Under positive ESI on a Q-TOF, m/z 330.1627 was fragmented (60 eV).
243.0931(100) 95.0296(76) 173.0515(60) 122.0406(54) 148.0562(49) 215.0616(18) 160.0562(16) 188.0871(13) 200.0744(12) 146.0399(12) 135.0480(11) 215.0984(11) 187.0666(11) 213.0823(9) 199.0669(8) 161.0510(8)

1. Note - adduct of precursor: [M+H]+
2. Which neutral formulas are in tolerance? C12H26Cl2FN5 (+1.5 ppm), C18H20FN3O2 (+4.5 ppm), C13H20F5N3O (+8.4 ppm); 41 CHNOPSFCl formulas within 10 ppm
3. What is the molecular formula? C18H20FN3O2
4. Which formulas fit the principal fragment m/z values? 243.0931 C14H12FN2O+, 215.0984 C13H12FN2+, 215.0616 C12H8FN2O+, 213.0823 C13H10FN2+, 200.0744 C12H9FN2+, 187.0666 C11H8FN2+, 173.0515 C10H6FN2+, 95.0296 C6H4F+
5. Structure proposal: O=C(c1nn(-c2ccc(F)cc2)c2c1CCCC2)N1CCOCC1
